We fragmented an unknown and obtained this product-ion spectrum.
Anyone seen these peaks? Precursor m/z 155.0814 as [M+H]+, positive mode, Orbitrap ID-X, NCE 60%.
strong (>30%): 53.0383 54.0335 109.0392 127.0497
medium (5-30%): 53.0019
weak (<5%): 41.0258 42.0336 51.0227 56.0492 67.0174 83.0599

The [M+H]+ assignment implies a neutral mass of 155.0814 - 1.0073 = 154.0741 Da.
The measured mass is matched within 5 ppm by C7H10N2O2 alone (-0.7 ppm, RDBE 4).
Sub-formulas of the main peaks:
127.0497 C5H7N2O2+, loss of ethylene (C2H4)
109.0392 C5H5N2O+, loss of C2H6O
This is 1-Ethyl-3-methyl-1H-pyrazole-5-carboxylic acid (C7H10N2O2): n1c(C)cc(C(=O)O)n1CC
